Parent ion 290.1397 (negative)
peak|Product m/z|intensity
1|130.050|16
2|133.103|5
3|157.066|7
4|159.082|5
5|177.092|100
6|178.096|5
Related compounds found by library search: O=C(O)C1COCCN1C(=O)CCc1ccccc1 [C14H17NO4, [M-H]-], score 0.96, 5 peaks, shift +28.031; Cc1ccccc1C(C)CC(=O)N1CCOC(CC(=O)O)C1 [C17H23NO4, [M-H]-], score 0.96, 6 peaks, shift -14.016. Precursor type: [M-H]-. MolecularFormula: C16H21NO4. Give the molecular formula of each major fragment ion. 159.082 C11H11O-; 157.066 C11H9O-; 133.103 C10H13-; 130.050 C5H8NO3-. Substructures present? carboxylic acid, amide, benzene ring, morpholine. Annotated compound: 4-[3-(2,4-dimethylphenyl)propanoyl]morpholine-3-carboxylic acid. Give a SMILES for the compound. Cc1ccc(CCC(=O)N2CCOCC2C(=O)O)c(C)c1. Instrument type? Bruker timsTOF Pro 2. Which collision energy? 40 eV. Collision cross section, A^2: 175.2.
